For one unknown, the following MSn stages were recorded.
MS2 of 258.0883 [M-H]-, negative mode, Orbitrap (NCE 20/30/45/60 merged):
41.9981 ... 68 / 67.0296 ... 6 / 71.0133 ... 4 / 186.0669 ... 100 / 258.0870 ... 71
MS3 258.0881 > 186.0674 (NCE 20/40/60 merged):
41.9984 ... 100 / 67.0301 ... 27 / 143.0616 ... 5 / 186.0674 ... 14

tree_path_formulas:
C13H12N3O3- -(C3H4O2)-> C10H8N3O-
Formula: C13H13N3O3
Deduced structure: O=C(O)CCNC(=O)c1cccc(-n2ccnc2)c1
